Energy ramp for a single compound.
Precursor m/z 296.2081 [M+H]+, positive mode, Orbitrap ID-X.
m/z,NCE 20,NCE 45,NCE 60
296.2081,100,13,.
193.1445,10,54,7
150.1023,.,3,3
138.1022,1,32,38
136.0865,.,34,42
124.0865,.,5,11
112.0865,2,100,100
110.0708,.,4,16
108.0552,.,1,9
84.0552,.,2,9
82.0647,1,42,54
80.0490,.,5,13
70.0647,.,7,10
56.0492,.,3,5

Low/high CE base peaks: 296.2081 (C14H26N5O2+) / 112.0865 (C5H10N3+).
1. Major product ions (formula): 193.1445 C10H17N4+, 138.1022 C7H12N3+, 136.0865 C7H10N3+, 124.0865 C6H10N3+, 112.0865 C5H10N3+, 110.0708 C5H8N3+, 82.0647 C5H8N+, 80.0490 C5H6N+
2. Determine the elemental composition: C14H25N5O2
3. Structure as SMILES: CCn1ccnc1N1CCN(CC(=O)NCCOC)CC1
